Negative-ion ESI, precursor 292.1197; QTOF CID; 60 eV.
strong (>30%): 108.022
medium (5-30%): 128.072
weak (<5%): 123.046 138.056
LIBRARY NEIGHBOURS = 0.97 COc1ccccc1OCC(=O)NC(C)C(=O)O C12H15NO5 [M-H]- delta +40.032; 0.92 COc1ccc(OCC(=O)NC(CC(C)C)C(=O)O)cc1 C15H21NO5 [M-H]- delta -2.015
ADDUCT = [M-H]-
FORMULA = C15H19NO5
PRECURSOR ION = C15H18NO5-
SMILES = COc1ccccc1OCC(=O)NC1(C(=O)O)CCCC1
